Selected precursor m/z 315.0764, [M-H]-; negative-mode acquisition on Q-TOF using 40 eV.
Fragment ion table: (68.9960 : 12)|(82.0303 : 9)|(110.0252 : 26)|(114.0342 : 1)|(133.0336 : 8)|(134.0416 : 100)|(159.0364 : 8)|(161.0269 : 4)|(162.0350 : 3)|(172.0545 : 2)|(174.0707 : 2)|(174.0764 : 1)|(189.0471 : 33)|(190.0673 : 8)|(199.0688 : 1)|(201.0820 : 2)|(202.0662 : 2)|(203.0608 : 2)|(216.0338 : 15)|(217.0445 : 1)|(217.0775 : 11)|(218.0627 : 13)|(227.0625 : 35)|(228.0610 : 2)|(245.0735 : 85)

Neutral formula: C14H12F4N2O2. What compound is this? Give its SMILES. O=C(c1cc2c(F)cccc2[nH]1)N1CCC(O)(C(F)(F)F)C1.
